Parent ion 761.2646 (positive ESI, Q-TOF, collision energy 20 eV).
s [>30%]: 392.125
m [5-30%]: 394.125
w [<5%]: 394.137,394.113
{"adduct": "[2M+Na]+", "formula": "C16H23N3O5S"}
